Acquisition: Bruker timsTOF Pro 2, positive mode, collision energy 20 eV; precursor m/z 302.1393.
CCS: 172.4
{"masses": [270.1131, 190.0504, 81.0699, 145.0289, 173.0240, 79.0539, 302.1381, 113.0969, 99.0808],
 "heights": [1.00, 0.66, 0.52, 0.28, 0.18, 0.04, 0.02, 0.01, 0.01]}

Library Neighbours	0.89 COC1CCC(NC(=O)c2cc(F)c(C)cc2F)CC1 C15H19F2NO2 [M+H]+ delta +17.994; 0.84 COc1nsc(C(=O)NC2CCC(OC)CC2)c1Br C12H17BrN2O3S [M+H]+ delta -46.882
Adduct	[M+H]+
Formula	C17H19NO4
Precursor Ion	C17H20NO4+
Fragments	270.1131 C16H16NO3+, 190.0504 C10H8NO3+, 173.0240 C10H5O3+, 145.0289 C9H5O2+, 81.0699 C6H9+
Smiles	COC1(C(C)NC(=O)c2cc3ccccc3c(=O)o2)CCC1
Name	N-[1-(1-methoxycyclobutyl)ethyl]-1-oxo-1H-isochromene-3-carboxamide
